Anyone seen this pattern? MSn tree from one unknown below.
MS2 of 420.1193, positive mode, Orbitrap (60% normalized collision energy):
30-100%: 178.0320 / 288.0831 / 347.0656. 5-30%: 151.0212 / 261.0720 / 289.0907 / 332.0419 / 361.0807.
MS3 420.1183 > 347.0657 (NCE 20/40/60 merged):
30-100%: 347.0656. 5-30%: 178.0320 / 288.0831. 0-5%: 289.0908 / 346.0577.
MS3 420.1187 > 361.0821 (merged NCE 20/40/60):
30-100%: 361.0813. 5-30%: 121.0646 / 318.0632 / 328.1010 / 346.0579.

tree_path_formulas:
C20H20F2N3O3S+ -(C3H7NO)-> C17H13F2N2O2S+
C20H20F2N3O3S+ -(C2H5NO)-> C18H15F2N2O2S+
PRECURSOR_TYPE: [M+H]+. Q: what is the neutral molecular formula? C20H19F2N3O3S. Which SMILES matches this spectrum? CNC(=O)CSc1ncc(-c2ccc(OC)cc2)n1-c1ccc(OC(F)F)cc1.
